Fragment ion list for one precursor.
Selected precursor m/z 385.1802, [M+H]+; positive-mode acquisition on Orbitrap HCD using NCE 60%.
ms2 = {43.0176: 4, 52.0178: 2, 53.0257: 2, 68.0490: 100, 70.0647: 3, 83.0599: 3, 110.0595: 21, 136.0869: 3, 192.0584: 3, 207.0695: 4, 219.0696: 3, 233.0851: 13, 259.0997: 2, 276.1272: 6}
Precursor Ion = C19H25N6OS+
Fragments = 276.1272 C13H18N5S+, 233.0851 C11H13N4S+, 207.0695 C9H11N4S+, 110.0595 C6H8NO+, 68.0490 C4H6N+
Formula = C19H24N6OS
Rdbe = 11
Smiles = Cc1nc(C)c(-c2ccc(N3CCN(Cc4c(C)noc4C)CC3)nn2)s1
